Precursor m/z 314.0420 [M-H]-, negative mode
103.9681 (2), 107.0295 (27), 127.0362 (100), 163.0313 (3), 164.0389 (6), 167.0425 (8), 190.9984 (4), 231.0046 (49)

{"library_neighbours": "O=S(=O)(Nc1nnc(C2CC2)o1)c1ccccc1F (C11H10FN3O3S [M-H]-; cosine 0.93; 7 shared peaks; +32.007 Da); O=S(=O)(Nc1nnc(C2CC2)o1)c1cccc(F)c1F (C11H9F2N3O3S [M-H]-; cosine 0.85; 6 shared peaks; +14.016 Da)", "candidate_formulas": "C12H11F2N3O3S (+1.1 ppm), C23H6FN (+2.7 ppm), C6H13F4N3O5S (-6.1 ppm); 73 CHNOPSFCl formulas within 10 ppm", "formula": "C12H11F2N3O3S", "smiles": "Cc1cc(F)c(S(=O)(=O)Nc2nnc(C3CC3)o2)cc1F", "name": "N-(5-cyclopropyl-1,3,4-oxadiazol-2-yl)-2,5-difluoro-4-methylbenzene-1-sulfonamide", "instrument": "Bruker timsTOF Pro 2", "collision_energy": "40 eV", "ccs": "167.7"}
